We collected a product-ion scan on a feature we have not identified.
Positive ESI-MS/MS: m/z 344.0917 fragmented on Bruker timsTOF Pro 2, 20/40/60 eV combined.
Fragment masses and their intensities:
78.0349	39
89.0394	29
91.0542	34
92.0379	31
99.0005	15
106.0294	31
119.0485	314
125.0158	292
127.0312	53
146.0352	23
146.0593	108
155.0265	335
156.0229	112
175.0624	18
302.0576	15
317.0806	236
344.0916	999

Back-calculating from [M+H]+, 344.0917 - 1.0073 yields a neutral mass of 343.0844 Da.
Of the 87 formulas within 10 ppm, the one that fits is C16H14ClN5O2 (+2.4 ppm, RDBE 12).
Fragment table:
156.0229 C7H7ClNO+, loss of C9H8N4O
155.0265 C8H8ClO+, loss of C8H7N5O
146.0593 C9H8NO+, loss of C7H7ClN4O
125.0158 C7H6Cl+, loss of C9H9N5O2; chlorobenzyl
119.0485 C8H7O+, loss of C8H8ClN5O
Observed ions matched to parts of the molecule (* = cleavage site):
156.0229 *NCc1cc(Cl)ccc1O*
155.0265 *Cc1cc(Cl)ccc1OC
125.0158 *Cc1cc(Cl)ccc1*
119.0485 *Cc1cc(*)ccc1OC
Solution: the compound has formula C16H14ClN5O2 and SMILES COc1ccc(Cl)cc1CNC(=O)c1ccnc(-n2cncn2)c1.
